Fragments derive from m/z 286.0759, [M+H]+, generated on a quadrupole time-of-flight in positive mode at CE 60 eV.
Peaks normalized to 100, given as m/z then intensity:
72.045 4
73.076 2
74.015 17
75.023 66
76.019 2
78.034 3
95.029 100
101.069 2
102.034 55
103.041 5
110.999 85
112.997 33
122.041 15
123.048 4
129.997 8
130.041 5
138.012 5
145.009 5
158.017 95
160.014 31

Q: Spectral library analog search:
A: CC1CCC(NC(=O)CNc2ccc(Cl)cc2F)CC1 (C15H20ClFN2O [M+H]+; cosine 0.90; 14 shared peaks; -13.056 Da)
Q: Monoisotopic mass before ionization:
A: 285.0680
Q: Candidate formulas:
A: C13H11N5OS (+0.7 ppm), C9H16FNO6S (+1.4 ppm), C12H13ClFN3O2 (+2.1 ppm); 34 CHNOPSFCl formulas within 10 ppm
Q: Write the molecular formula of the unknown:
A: C12H13ClFN3O2
Q: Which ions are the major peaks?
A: 158.017 C7H6ClFN+; 110.999 C6H4Cl+; 102.034 C7H4N+; 95.029 C6H4F+; 75.023 C6H3+
Q: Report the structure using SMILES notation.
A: O=C1CN(C(=O)CNc2c(F)cccc2Cl)CCN1
